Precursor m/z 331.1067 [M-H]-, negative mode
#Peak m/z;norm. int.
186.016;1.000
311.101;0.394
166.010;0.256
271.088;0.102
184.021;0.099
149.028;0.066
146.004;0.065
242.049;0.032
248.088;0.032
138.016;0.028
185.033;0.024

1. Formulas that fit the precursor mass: C15H16F4N2O2 (-2.5 ppm), C10H19F3N4O3S (+3.0 ppm), C16H20F3O2P (-4.0 ppm), C17H20ClF3O (-4.5 ppm); 38 CHNOPSFCl formulas within 5 ppm
2. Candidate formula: C15H16F4N2O2
3. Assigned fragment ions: 311.101 C15H14F3N2O2-, 271.088 C15H12FN2O2-, 166.010 C8H2F2NO-
4. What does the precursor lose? FH (hydrogen fluoride) to 311.101
5. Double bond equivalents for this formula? 7
6. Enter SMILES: NC(=O)C1(CNC(=O)C(F)(F)c2c(F)cccc2F)CCCC1
7. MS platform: Orbitrap ID-X
8. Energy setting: NCE 15/20/60 merged
